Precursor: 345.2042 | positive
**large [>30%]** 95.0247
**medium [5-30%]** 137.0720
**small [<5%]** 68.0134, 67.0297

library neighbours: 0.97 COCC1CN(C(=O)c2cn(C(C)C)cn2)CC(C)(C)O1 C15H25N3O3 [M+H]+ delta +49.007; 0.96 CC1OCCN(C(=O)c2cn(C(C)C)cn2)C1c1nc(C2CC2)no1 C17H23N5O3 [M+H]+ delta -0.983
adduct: [M+H]+
neutral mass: 344.1961
candidate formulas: C14H25FN6O3 (-0.9 ppm), C19H27F3O2 (+1.8 ppm), C17H24N6O2 (+2.5 ppm), C12H30FN4O4P (-5.7 ppm), C11H29ClN6O4 (+8.8 ppm); 38 CHNOPSFCl formulas within 10 ppm
formula: C17H24N6O2
precursor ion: C17H25N6O2+
fragments: 137.0720 C7H9N2O+, 95.0247 C4H3N2O+
rdbe: 9
smiles: COC1CC(c2nc(C3CC3)n[nH]2)N(C(=O)c2cn(C(C)C)cn2)C1
instrument: Bruker timsTOF Pro 2
collision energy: 60 eV
ccs: 187.0
